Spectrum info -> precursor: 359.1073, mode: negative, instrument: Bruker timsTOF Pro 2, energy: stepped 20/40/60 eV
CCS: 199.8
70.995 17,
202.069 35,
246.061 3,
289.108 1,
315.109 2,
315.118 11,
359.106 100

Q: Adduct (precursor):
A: [M-H]-
Q: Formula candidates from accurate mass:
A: C18H20N2O4S (+0.6 ppm), C13H23F2O7P (-1.0 ppm), C15H18F6O3 (-4.0 ppm); 105 CHNOPSFCl formulas within 10 ppm
Q: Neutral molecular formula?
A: C18H20N2O4S
Q: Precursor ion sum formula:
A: C18H19N2O4S-
Q: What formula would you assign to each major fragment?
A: 315.118 C17H19N2O2S-, 202.069 C12H12NS-
Q: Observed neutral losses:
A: CO2 (carbon dioxide) to 315.118
Q: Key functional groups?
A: carboxylic acid; amide; benzene ring; morpholine; thiazole
Q: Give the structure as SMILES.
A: Cc1ccc(-c2nc(C)c(C(=O)N3CCOC(C(=O)O)C3)s2)c(C)c1
Q: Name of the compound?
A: 4-[2-(2,4-dimethylphenyl)-4-methyl-1,3-thiazole-5-carbonyl]morpholine-2-carboxylic acid
